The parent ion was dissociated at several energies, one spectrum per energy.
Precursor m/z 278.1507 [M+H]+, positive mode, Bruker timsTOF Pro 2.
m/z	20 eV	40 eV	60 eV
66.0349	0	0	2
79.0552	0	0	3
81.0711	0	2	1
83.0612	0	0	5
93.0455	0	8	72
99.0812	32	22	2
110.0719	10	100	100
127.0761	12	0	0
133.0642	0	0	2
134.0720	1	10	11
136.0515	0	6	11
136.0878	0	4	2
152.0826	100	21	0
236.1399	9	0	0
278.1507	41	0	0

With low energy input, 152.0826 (C7H10N3O+) is the prominent product ion; with high energy input, 110.0719 (C5H8N3+) is.
Main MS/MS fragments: 152.0826 C7H10N3O+; 136.0515 C6H6N3O+; 134.0720 C7H8N3+; 127.0761 C7H11O2+; 110.0719 C5H8N3+; 99.0812 C6H11O+; 93.0455 C5H5N2+. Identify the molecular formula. C14H19N3O3. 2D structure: CC(=O)Nc1cccnc1NC(=O)C1CCCOC1C.
